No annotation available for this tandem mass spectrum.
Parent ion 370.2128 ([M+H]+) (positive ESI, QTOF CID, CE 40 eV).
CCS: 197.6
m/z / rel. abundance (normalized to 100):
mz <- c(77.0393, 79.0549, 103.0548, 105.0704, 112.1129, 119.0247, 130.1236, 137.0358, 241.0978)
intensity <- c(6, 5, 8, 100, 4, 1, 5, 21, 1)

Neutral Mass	369.2052
Formula	C21H27N3O3
Rdbe	10
Groups	alcohol; urea; benzene ring; pyridine; piperidine
Smiles	CC(O)C1CCN(C(=O)Nc2ccc(OCCc3ccccc3)nc2)CC1
